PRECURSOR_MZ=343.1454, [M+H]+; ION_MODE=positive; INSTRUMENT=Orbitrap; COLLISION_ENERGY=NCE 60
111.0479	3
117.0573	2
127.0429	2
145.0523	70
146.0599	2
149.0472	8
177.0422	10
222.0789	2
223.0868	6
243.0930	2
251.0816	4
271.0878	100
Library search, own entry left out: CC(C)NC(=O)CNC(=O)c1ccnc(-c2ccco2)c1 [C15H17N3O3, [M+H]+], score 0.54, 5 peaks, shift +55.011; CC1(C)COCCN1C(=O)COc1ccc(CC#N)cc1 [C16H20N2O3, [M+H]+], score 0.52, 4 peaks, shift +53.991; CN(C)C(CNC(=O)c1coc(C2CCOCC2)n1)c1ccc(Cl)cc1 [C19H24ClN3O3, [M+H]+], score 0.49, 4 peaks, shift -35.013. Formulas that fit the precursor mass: C19H19FN2O3 (+0.4 ppm), C16H24Cl2N4 (+0.9 ppm), C17H21F3N2S (+1.1 ppm), C14H22F4N2OS (-2.3 ppm), C13H25Cl2FN4O (-2.4 ppm); 35 CHNOPSFCl formulas within 5 ppm. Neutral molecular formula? C19H19FN2O3. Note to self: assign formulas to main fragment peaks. 271.0878 C15H12FN2O2+, 251.0816 C15H11N2O2+, 223.0868 C14H11N2O+, 145.0523 C9H7NO+, 111.0479 C6H6FN+. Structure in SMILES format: n1ccc(Oc2ccc(N)cc2F)c2ccc(OCC(C)(C)O)cc12. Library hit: 1-((4-(4-amino-2-fluorophenoxy)quinolin-7-yl)oxy)-2-methylpropan-2-ol.
